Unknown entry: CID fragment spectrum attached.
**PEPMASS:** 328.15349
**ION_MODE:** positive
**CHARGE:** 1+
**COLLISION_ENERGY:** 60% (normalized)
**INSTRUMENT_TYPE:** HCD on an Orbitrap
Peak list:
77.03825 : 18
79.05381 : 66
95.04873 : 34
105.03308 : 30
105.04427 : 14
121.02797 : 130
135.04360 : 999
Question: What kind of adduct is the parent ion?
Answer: [M+H]+
Question: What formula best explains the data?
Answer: C19H21NO4
Question: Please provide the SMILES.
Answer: CCCCOc1ccc(C(=O)NCc2ccc3c(c2)OCO3)cc1
Question: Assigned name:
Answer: N-(1,3-benzodioxol-5-ylmethyl)-4-butoxybenzamide
